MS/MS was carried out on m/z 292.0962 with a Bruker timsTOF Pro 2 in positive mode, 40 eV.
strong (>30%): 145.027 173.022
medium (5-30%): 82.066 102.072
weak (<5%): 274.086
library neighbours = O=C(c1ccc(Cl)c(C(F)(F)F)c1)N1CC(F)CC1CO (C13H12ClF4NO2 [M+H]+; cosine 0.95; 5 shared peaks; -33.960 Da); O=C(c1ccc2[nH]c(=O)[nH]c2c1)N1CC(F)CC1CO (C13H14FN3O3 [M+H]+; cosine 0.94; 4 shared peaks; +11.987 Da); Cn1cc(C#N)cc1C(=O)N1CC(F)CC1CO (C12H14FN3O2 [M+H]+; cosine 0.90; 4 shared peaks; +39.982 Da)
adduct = [M+H]+
candidate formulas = C13H13F4NO2 (+2.3 ppm), C14H17N3S2 (+8.7 ppm), C10H17F4NO2S (-9.2 ppm); 41 CHNOPSFCl formulas within 10 ppm
formula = C13H13F4NO2
smiles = O=C(c1cccc(C(F)(F)F)c1)N1CC(F)CC1CO
